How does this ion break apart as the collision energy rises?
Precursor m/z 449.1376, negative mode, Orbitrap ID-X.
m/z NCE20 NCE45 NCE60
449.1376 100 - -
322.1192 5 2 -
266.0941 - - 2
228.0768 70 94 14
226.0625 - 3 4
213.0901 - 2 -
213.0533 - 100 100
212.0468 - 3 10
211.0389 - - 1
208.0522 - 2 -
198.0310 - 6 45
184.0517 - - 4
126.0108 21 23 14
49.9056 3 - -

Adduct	[M-H]-
Fragments	228.0768 C12H10N3O2-; 212.0468 C11H6N3O2-
Formula	C24H23ClN4O3
Smiles	COc1cc2ncc(C#N)c(N3CCC(C(=O)Nc4cccc(Cl)c4)CC3)c2cc1OC
Name	N-(3-CHLOROPHENYL)-1-(3-CYANO-6,7-DIMETHOXYQUINOLIN-4-YL)PIPERIDINE-4-CARBOXAMIDE
